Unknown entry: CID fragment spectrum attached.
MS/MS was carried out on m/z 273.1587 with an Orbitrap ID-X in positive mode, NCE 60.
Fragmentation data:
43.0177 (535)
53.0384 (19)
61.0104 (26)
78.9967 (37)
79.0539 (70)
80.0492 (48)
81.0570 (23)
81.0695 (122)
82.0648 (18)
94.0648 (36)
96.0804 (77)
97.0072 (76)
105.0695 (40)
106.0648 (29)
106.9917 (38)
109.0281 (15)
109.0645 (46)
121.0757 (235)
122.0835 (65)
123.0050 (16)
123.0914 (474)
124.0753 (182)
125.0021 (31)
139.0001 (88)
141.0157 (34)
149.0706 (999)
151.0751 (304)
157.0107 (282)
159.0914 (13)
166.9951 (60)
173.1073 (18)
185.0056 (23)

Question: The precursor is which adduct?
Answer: [M+H]+
Question: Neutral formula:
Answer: C16H20N2O2
Question: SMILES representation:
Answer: Cc1ccc(NC(=O)c2cc(C(C)C)oc2C)c(C)n1
